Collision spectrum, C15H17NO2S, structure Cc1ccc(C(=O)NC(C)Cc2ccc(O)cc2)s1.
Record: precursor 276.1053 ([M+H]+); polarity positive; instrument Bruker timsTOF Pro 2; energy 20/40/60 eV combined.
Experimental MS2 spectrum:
107.050	100
135.078	14
97.011	13
120.056	12
79.056	11
99.029	8
125.008	7
142.031	5
